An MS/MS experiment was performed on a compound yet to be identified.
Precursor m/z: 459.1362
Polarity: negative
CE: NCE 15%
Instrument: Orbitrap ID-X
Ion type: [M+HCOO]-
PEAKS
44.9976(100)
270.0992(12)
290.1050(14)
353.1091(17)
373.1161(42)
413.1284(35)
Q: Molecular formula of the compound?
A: C17H20F6N2O3
Q: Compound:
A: flecainide
Q: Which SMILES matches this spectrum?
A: O=C(NCC1CCCCN1)c1cc(OCC(F)(F)F)ccc1OCC(F)(F)F
